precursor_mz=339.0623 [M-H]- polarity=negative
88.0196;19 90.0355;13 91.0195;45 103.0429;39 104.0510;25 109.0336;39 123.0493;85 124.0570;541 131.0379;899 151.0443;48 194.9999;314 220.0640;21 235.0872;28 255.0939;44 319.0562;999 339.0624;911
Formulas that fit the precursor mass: C15H14F2N2O3S (+0.8 ppm), C8H20ClF2N4O2PS (-1.6 ppm), C17H15ClF2O3 (+5.3 ppm); 115 CHNOPSFCl formulas within 10 ppm. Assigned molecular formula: C15H14F2N2O3S. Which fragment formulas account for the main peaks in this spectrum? 319.0562 C15H12FN2O3S-; 131.0379 C8H5NO-; 124.0570 C7H7FN-; 103.0429 C7H5N-. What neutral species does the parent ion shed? FH (hydrogen fluoride) to 319.0562. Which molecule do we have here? N-{2-fluoro-5-[(2-fluoro-5-methylphenyl)sulfamoyl]phenyl}acetamide. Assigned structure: CC(=O)Nc1cc(S(=O)(=O)Nc2cc(C)ccc2F)ccc1F. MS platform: Bruker timsTOF Pro 2. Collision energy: 20/40/60 eV combined. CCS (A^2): 172.1.
